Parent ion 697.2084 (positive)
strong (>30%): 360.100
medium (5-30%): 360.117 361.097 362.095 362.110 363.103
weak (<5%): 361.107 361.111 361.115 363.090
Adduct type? [2M+Na]+. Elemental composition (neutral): C15H17ClFN5O. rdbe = 9. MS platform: Bruker timsTOF Pro 2. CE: 60 eV. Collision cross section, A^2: 255.9.
